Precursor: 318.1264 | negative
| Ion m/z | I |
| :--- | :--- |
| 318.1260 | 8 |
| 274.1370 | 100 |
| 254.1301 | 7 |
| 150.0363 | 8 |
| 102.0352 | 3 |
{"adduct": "[M-H]-", "candidate_formulas": "C16H18FN3O3 (+1.4 ppm), C11H21F4N3OS (-1.5 ppm), C14H20F3N3S (+2.1 ppm), C12H17N9S (+2.9 ppm); 44 CHNOPSFCl formulas within 10 ppm", "formula": "C16H18FN3O3", "fragments": "274.1370 C15H17FN3O-; 254.1301 C15H16N3O-; 150.0363 C8H5FNO-", "smiles": "CC(C)c1cc(C(=O)Nc2ccc(CC(=O)O)c(F)c2)n(C)n1", "instrument": "Bruker timsTOF Pro 2", "collision_energy": "stepped 20/40/60 eV", "ccs": "182.1"}
